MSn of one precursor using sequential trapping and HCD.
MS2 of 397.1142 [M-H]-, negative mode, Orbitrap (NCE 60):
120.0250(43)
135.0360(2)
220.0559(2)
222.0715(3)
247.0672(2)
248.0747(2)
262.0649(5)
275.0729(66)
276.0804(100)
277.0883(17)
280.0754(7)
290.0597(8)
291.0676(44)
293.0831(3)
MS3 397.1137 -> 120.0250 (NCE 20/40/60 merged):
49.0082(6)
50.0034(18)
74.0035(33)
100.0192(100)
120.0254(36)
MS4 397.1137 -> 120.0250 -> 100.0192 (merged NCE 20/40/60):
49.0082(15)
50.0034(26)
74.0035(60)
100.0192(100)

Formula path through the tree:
C20H18FN4O2S- -(C13H15N3O2S)-> C7H3FN- -(FH)-> C7H2N-
Neutral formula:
C20H19FN4O2S
Which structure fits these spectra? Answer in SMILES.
CC(C)(C)S(=O)(=O)c1ccc2nccc(Nc3n[nH]c4ccc(F)cc34)c2c1
